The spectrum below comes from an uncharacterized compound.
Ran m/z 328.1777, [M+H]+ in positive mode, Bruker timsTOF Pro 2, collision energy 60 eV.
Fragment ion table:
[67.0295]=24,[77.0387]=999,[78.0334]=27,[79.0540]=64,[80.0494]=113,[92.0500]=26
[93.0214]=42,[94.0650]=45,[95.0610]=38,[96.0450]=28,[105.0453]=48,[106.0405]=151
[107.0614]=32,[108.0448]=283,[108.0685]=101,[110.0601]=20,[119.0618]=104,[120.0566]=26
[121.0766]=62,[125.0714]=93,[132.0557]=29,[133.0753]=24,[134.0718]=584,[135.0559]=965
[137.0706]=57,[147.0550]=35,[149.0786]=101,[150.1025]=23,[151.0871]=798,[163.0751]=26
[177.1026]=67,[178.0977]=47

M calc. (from [M+H]+): 328.1777 - 1.0073 = 327.1704 Da
Within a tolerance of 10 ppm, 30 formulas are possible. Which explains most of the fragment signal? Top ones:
C14H22FN5O3 -0.7 ppm, 100%
C15H26N3O3P -2.3 ppm, 100%
C17H21N5O2 +2.7 ppm, 98%
C12H19F2N9 -8.3 ppm, 100%
Tie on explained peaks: C17H21N5O2 vs C12H19F2N9. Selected C17H21N5O2 at +2.7 ppm, RDBE 10.
Major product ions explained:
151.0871 C8H11N2O+, loss of C9H11N3O
135.0559 C7H7N2O+, loss of C10H15N3O
134.0718 C7H8N3+, loss of C10H14N2O2
119.0618 C7H7N2+, loss of C10H15N3O2
108.0448 C6H6NO+, loss of C11H16N4O
106.0405 C5H4N3+, loss of C12H18N2O2
80.0494 C5H6N+, loss of C12H16N4O2
Possible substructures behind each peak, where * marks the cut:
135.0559 *C(=O)c1cc(C2CC2)[nH]n1
108.0448 *c1cc(OC)ccn1
80.0494 *c1ccnc(*)c1
Pretty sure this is COc1ccnc(N2CCN(C(=O)c3cc(C4CC4)[nH]n3)CC2)c1 - formula checks out as C17H21N5O2.
Be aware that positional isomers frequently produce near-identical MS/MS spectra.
